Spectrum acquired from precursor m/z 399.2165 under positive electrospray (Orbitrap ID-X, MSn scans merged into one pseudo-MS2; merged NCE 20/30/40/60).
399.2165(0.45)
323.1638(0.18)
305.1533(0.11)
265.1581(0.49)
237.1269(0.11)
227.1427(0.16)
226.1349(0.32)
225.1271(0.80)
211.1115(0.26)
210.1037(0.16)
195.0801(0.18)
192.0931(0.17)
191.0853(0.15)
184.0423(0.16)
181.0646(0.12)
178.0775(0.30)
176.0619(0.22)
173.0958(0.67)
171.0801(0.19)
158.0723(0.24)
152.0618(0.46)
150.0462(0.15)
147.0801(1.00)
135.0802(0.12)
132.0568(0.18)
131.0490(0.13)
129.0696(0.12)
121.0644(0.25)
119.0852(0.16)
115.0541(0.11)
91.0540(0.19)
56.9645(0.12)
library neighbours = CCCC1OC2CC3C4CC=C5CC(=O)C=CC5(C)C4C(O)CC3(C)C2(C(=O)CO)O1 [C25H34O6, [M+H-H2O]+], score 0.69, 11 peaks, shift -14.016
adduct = [M+H-H2O]+
formula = C24H32O6
precursor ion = C24H31O5+
fragments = 265.1581 C19H21O+; 225.1271 C16H17O+; 173.0958 C12H13O+; 152.0618 C12H8+; 147.0801 C10H11O+
class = Lipids and lipid-like molecules > Steroids and steroid derivatives > Hydroxysteroids
smiles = CC1(C)OC2CC3C4CCC5=CC(=O)C=CC5(C)C4C(O)CC3(C)C2(C(=O)CO)O1
name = Desonide
